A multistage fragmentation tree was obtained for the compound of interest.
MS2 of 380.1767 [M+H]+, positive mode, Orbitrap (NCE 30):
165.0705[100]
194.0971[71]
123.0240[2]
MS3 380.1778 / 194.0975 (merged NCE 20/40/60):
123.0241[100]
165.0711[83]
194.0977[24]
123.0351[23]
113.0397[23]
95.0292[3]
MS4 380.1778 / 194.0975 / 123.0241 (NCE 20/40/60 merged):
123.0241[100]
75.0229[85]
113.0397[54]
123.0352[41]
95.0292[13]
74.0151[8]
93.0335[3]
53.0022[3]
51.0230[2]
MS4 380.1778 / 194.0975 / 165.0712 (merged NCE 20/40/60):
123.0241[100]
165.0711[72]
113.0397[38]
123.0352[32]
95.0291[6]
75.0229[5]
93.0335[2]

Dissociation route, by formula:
C22H23FN3O2+, minus C11H10N2O gives C11H13FNO+, minus C4H9N gives C7H4FO+
C22H23FN3O2+, minus C11H10N2O gives C11H13FNO+, minus CH3N gives C10H10FO+
- Determine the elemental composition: C22H22FN3O2
- Compound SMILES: O=C(CCCN1CC=C(n2c(=O)[nH]c3ccccc32)CC1)c1ccc(F)cc1
- So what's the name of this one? droperidol
